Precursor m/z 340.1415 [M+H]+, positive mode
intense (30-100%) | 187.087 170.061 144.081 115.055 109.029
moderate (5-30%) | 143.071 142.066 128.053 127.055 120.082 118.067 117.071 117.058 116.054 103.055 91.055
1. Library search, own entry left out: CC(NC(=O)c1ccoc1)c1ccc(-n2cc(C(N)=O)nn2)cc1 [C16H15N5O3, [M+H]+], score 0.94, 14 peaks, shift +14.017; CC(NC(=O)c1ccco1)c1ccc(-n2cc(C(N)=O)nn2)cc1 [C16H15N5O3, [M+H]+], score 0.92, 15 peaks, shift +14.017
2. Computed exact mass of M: 339.1331
3. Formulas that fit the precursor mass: C14H18FN5O4 (-0.2 ppm), C17H17N5O3 (+3.2 ppm), C14H21N5O3S (-6.7 ppm), C12H15F2N9O (-7.5 ppm); 46 CHNOPSFCl formulas within 10 ppm
4. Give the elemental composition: C17H17N5O3
5. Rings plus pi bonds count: 12
6. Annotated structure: C(=O)(NC(C)c1ccc(-n2cc(C(N)=O)nn2)cc1)c1ccoc1C
7. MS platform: Bruker timsTOF Pro 2
8. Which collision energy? stepped 20/40/60 eV
9. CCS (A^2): 193.0
